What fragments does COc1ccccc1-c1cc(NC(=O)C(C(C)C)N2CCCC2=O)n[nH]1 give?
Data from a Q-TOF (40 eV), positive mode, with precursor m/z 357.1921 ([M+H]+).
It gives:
LOW ABUNDANCE [below 5%]: 98.061 [C5H8NO+] | LESS ABUNDANT [5-30%]: 311.188 [C18H23N4O+], 86.061 [C4H8NO+] | ABUNDANT [above 30% of base peak]: 140.108 [C8H14NO+]
Collision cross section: 191.1
